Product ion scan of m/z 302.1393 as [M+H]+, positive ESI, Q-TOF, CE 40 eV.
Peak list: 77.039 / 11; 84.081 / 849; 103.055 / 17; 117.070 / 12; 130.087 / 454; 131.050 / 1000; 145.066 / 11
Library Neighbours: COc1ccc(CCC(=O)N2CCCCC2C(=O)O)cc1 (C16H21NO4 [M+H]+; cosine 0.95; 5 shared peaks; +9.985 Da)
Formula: C17H19NO4
Precursor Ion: C17H20NO4+
Fragments: 131.050 C9H7O+; 130.087 C6H12NO2+; 84.081 C5H10N+
Diagnostic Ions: 84.081 = tetrahydropyridinium (piperidine type)
Groups: carboxylic acid; amide; benzene ring; piperidine; furan
Smiles: O=C(O)C1CCCCN1C(=O)CCc1cc2ccccc2o1
